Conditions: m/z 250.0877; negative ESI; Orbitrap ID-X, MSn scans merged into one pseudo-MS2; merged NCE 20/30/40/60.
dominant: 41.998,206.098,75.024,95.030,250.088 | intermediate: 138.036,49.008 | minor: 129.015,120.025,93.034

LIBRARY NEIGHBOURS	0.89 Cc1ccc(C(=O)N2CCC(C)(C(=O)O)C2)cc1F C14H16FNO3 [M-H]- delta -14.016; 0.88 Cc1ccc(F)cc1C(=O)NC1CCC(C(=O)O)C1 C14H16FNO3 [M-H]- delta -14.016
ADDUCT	[M-H]-
FORMULA	C13H14FNO3
FRAGMENTS	206.098 C12H13FNO-, 138.036 C7H5FNO-, 95.030 C6H4F-, 75.024 C6H3-, 41.998 CNO-
SMILES	O=C(O)C1CCCN(C(=O)c2ccc(F)cc2)C1
NAME	1-(4-fluorobenzoyl)piperidine-3-carboxylic Acid
